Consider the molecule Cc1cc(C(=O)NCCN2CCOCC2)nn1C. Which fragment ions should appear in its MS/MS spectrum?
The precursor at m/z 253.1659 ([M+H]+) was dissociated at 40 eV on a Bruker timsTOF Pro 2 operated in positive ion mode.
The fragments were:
Large, above 30% of base peak: 122.0717 [C6H8N3+] 123.0558 [C6H7N2O+] 166.0979 [C8H12N3O+]
Medium, 5-30%: 114.0914 [C6H12NO+]
Small, below 5%: 81.0452 [C4H5N2+]
Collision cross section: 159.7
